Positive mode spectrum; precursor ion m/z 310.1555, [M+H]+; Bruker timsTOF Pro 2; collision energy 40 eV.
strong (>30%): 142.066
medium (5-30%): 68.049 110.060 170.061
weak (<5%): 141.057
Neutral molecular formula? C18H19N3O2
Name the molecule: N-[(3,5-dimethyl-1,2-oxazol-4-yl)methyl]-N-methyl-2-(quinolin-8-yl)acetamide
Suggested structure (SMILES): Cc1noc(C)c1CN(C)C(=O)Cc1cccc2cccnc12
